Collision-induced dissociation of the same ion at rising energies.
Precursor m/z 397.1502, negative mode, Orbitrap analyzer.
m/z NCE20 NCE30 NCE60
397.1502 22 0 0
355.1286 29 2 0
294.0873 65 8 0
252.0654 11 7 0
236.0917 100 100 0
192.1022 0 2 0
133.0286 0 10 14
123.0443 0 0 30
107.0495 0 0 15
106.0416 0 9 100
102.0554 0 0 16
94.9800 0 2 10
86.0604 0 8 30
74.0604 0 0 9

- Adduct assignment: [M-H]-
- Which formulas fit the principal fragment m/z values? 294.0873 C16H12N3O3-; 236.0917 C12H14NO4-; 107.0495 C7H7O-; 102.0554 C4H8NO2-
- Anyone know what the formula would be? C20H22N4O5
- SMILES: CN(C)C(=O)COC(=O)Cc1ccc(OC(=O)c2ccc(N=C(N)N)cc2)cc1
- Known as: Camostat Mesilate
